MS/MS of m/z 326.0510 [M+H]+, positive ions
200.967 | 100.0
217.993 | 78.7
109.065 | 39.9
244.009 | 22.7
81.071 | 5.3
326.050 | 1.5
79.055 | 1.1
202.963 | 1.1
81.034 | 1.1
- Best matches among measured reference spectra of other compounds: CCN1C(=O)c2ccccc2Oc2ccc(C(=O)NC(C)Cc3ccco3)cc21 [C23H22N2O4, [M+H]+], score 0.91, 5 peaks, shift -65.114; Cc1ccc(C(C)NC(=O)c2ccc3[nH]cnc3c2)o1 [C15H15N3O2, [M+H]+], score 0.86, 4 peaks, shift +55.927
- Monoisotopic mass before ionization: 325.0426
- Which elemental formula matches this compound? C13H16BrN3O2
- What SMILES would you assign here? CCn1cc(Br)c(C(=O)NC(C)Cc2ccco2)n1
- Which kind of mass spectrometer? Bruker timsTOF Pro 2
- CE: 20 eV
- Collision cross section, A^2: 161.3
